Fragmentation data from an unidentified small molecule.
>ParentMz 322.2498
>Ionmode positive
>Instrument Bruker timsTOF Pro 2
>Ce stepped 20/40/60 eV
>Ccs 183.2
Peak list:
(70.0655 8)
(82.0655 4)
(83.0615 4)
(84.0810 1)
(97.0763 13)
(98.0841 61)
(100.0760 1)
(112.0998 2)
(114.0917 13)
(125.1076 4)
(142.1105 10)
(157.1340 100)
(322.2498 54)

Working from [M+H]+: M = 322.2498 - 1.0073 = 321.2425 Da.
There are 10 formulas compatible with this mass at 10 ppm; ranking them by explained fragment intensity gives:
C18H31N3O2 +2.8 ppm, 98%
C11H28FN9O +7.6 ppm, 98%
C15H32FN3O3 -0.8 ppm, 88%
Candidate C18H31N3O2 preferred (+2.8 ppm, RDBE 5); candidates such as C11H28FN9O achieve the same coverage only with more heteroatom kinds.
My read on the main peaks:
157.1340 C8H17N2O+, loss of C10H15NO
142.1105 C7H14N2O+, loss of C11H18NO
125.1076 C7H13N2+, loss of C11H19NO2
114.0917 C6H12NO+, loss of C12H20N2O
98.0841 C5H10N2+, loss of C13H22NO2
97.0763 C5H9N2+, loss of C13H23NO2
83.0615 C4H7N2+, loss of C14H25NO2
82.0655 C5H8N+, loss of C13H24N2O2
70.0655 C4H8N+, loss of C14H24N2O2
Fragmentation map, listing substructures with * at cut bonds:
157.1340 *CN1CCN(CCOC)CC1
142.1105 *N1CCN(CCOC)CC1
125.1076 *CCN1CCN(C*)CC1
83.0615 *N1CCN(*)CC1
The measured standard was N-(cyclohex-1-en-1-yl)-N-cyclopropyl-2-[4-(2-methoxyethyl)piperazin-1-yl]acetamide (C18H31N3O2), SMILES COCCN1CCN(CC(=O)N(C2=CCCCC2)C2CC2)CC1.
